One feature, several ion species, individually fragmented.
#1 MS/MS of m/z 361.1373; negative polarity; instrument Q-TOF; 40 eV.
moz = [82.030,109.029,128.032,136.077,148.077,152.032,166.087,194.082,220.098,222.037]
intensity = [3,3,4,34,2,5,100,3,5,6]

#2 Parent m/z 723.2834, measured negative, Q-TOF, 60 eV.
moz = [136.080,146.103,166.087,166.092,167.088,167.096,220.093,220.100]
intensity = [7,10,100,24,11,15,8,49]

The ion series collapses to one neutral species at 362.1446 from 361.1373 as [M-H]-; 362.1453 from 723.2834 as [2M-H]-.
Formula: C19H20F2N2O3
Fragments: from the [M-H]- precursor, 222.037 C11H6F2NO2-; 220.098 C12H14NO3-; 166.087 C9H12NO2-; 152.032 C8H4F2N-; 136.077 C8H10NO-
Smiles: C#CC(NC(=O)C1CC(=O)N(c2ccc(F)c(F)c2)C1)C1CCOCC1
